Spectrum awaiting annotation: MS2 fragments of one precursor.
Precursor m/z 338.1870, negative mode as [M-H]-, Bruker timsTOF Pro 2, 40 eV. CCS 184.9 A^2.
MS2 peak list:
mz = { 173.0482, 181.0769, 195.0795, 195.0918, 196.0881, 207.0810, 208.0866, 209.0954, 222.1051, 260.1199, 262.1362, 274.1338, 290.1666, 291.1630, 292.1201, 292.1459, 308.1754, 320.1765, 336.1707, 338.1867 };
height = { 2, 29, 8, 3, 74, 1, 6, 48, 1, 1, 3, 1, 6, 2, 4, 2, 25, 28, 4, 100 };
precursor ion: C20H24N3O2-
neutral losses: H2O (water) to 320.1765, CH2O (formaldehyde) to 308.1754
formula: C20H25N3O2
rdbe: 10
name: 4-({[4-(2-hydroxyethyl)oxan-4-yl]methyl}amino)-6,8-dimethylquinoline-3-carbonitrile
smiles: Cc1cc(C)c2ncc(C#N)c(NCC3(CCO)CCOCC3)c2c1
